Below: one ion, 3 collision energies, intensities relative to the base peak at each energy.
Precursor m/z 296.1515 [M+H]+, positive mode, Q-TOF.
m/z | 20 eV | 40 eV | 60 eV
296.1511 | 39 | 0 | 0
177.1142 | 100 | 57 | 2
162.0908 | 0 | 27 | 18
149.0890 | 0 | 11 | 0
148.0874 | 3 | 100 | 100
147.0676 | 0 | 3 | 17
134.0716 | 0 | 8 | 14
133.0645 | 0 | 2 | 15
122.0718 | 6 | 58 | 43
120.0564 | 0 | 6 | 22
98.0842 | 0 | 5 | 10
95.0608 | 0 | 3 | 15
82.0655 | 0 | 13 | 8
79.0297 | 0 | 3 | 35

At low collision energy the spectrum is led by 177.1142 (C9H13N4+); at high energy, 148.0874 (C8H10N3+) takes over.
{"fragments": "177.1142 C9H13N4+; 148.0874 C8H10N3+; 147.0676 C7H7N4+; 134.0716 C7H8N3+; 122.0718 C6H8N3+; 120.0564 C6H6N3+; 95.0608 C5H7N2+; 82.0655 C5H8N+", "formula": "C16H17N5O", "name": "2-{[4-(pyrazin-2-yl)piperazin-1-yl]methyl}-1,3-benzoxazole", "smiles": "c1ccc2oc(CN3CCN(c4cnccn4)CC3)nc2c1"}
